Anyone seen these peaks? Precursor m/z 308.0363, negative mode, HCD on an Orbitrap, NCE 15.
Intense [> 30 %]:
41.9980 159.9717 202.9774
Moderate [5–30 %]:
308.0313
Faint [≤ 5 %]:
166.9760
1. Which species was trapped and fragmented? [M-H]-
2. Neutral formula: C14H13Cl2N3O
3. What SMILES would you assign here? n1ccc(CCNC(=O)Nc2ccc(Cl)c(Cl)c2)cc1
